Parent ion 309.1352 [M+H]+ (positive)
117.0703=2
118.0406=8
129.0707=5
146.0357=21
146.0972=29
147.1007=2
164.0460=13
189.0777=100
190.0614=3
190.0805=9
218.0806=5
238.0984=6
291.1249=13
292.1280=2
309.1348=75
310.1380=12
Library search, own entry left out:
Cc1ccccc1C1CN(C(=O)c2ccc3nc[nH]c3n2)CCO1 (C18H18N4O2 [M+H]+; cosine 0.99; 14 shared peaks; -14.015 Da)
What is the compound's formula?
C17H16N4O2
Can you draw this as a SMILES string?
O=C(c1ccc2nc[nH]c2n1)N1CCOC(c2ccccc2)C1
Instrument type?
Bruker timsTOF Pro 2
Which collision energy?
20 eV
CCS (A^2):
175.8
